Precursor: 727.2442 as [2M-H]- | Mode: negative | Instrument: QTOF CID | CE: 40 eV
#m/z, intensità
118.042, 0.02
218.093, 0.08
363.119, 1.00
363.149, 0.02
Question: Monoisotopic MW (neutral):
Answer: 364.1259
Question: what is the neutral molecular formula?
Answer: C16H15F3N6O
Question: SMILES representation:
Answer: O=C(c1cnn2cccnc12)N1CCCC(c2cc(C(F)(F)F)[nH]n2)C1
